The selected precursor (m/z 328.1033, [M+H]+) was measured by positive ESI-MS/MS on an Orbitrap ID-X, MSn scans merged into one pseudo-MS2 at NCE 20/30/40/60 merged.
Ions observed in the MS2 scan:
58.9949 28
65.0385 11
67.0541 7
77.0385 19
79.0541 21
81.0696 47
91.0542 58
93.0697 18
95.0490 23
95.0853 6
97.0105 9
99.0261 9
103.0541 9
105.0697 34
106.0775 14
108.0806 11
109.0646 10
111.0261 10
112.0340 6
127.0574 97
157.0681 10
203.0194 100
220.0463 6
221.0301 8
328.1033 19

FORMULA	C15H21NO3S2
GROUPS	amide; sulfonamide; thiophene
SMILES	CC(C)(C)c1ccc(S(=O)(=O)NC(=O)C2CC=CCC2)s1
